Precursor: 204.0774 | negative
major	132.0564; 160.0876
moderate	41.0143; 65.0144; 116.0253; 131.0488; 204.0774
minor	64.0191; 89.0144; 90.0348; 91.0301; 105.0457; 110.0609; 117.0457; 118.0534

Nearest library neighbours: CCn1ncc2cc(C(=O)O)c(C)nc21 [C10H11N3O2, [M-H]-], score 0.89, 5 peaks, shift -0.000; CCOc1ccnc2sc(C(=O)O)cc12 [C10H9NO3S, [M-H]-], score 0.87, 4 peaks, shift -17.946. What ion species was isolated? [M-H]-. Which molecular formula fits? C10H11N3O2. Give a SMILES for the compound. CCn1ncc2c(C(=O)O)cc(C)nc21. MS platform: Orbitrap ID-X, MSn scans merged into one pseudo-MS2. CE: merged NCE 15/20/40/60.
